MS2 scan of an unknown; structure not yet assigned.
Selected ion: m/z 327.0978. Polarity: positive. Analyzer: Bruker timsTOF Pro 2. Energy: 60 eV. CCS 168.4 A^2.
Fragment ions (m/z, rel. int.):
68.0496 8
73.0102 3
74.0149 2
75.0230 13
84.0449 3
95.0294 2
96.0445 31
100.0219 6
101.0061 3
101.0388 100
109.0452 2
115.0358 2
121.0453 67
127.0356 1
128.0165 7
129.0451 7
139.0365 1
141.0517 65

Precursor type [M+H]+; M(neutral) = 327.0978 - 1.0073 = 326.0905 Da.
Elemental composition C15H16F2N2O2S (+1.4 ppm, RDBE 8), picked from 78 formulas within 10 ppm.
Peak-by-peak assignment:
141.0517 C8H7F2+, loss of C7H10N2O2S
128.0165 C5H6NOS+, loss of C10H11F2NO
121.0453 C8H6F+, loss of C7H11FN2O2S
101.0388 C8H5+, loss of C7H12F2N2O2S
96.0445 C5H6NO+, loss of C10H11F2NOS
75.0230 C6H3+, loss of C9H14F2N2O2S
68.0496 C4H6N+, loss of C11H11F2NO2S
Candidate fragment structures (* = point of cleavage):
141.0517 *CCc1c(F)cccc1F
128.0165 *SCc1cc(C)no1
96.0445 *Cc1cc(C)no1
This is N-[2-(2,6-difluorophenyl)ethyl]-2-{[(3-methyl-1,2-oxazol-5-yl)methyl]sulfanyl}acetamide (C15H16F2N2O2S): Cc1cc(CSCC(=O)NCCc2c(F)cccc2F)on1
